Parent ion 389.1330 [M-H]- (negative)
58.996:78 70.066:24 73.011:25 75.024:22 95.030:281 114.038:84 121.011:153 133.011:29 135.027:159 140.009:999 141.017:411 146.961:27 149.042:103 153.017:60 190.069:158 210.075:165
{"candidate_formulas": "C15H24ClFN6OS (-0.5 ppm), C13H27ClN2O9 (-0.6 ppm), C20H23FN2O3S (-2.7 ppm), C20H20F2N2O4 (+3.0 ppm), C17H25Cl2FN4O (+3.4 ppm); 69 CHNOPSFCl formulas within 5 ppm", "formula": "C20H23FN2O3S", "groups": "methoxy, urea, thioether, benzene ring, aryl fluoride", "smiles": "COc1ccc(NC(=O)N2CCSC(c3ccccc3F)CC2)cc1OC", "instrument": "Orbitrap ID-X", "collision_energy": "NCE 60"}
